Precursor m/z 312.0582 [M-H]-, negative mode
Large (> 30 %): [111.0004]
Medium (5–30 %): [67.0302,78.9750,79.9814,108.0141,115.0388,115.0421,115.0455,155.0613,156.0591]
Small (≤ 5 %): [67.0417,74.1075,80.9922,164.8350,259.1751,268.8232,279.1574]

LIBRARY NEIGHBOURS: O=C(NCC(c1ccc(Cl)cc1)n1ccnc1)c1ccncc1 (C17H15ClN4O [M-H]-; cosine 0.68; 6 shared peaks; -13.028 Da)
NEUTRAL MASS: 313.0652
FORMULA: C13H16ClN3O2S
SMILES: CCS(=O)(=O)NCC(c1ccc(Cl)cc1)n1ccnc1
NAME: N-[2-(4-chlorophenyl)-2-(1H-imidazol-1-yl)ethyl]ethane-1-sulfonamide
INSTRUMENT: Bruker timsTOF Pro 2
COLLISION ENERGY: 60 eV
CCS: 241.3
